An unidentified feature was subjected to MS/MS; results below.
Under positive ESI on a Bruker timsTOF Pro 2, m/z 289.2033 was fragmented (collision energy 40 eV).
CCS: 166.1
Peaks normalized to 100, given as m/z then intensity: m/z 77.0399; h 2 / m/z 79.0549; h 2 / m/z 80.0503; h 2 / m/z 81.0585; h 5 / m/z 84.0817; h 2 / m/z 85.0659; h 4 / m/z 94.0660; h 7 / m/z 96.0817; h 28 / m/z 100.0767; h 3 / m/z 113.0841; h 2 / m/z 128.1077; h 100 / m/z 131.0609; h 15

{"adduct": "[M+H]+", "precursor_ion": "C16H25N4O+", "formula": "C16H24N4O", "rdbe": "7", "groups": "methoxy; tertiary amine; benzene ring; pyrrolidine; pyrazole", "smiles": "COC1CC(CN(C)Cc2ccc3cn[nH]c3c2)N(C)C1"}
